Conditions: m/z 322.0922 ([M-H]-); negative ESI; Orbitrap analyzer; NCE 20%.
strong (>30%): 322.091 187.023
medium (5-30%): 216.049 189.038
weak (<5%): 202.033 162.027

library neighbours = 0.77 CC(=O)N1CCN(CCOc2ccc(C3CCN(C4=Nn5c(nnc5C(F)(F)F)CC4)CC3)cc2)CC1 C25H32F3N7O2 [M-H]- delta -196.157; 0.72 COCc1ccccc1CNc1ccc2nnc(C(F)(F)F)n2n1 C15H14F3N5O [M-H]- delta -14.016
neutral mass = 323.0994
formula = C14H12F3N5O
smiles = OC(CNc1ccc2nnc(C(F)(F)F)n2n1)c1ccccc1
